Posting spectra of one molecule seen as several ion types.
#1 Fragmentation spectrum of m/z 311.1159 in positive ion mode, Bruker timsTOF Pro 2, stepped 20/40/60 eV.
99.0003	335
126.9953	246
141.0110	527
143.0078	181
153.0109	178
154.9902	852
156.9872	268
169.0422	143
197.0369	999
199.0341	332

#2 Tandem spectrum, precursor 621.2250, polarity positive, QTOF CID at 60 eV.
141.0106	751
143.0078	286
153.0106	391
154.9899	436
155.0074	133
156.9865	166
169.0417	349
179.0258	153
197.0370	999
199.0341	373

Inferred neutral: 310.1086 from 311.1159 as [M+H]+; 310.1089 from 621.2250 as [2M+H]+
Formula: C15H19ClN2O3
Fragments: from the [M+H]+ precursor, 197.0369 C10H10ClO2+, 154.9902 C7H4ClO2+, 141.0110 C7H6ClO+, 126.9953 C6H4ClO+, 99.0003 C5H4Cl+
Smiles: CCCOc1ccc(Cl)cc1C(=O)NCC1CCC(=O)N1
